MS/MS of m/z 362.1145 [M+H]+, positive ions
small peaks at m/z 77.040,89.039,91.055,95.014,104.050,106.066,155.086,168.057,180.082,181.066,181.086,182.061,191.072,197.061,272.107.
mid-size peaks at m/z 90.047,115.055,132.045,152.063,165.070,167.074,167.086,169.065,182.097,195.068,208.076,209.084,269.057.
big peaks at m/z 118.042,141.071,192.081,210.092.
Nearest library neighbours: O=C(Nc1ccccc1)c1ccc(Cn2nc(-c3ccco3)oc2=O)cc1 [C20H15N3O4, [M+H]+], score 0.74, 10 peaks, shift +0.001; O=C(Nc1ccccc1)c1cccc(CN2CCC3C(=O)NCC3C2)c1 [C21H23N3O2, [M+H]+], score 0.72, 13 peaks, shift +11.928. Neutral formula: C20H15N3O4. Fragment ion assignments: 269.057 C14H9N2O4+; 210.092 C14H12NO+; 209.084 C14H11NO+; 208.076 C14H10NO+; 195.068 C13H9NO+; 192.081 C14H10N+; 182.097 C13H12N+; 90.047 C7H6+. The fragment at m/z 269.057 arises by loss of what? C6H7N. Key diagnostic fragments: 91.055 = benzyl/tropylium. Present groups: amide; benzene ring; furan. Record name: 3-{[5-(furan-2-yl)-2-oxo-2,3-dihydro-1,3,4-oxadiazol-3-yl]methyl}-N-phenylbenzamide. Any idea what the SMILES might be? c1(Cn2nc(-c3ccco3)oc2=O)cccc(C(=O)Nc2ccccc2)c1. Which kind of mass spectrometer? Bruker timsTOF Pro 2. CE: 40 eV. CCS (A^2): 188.4.
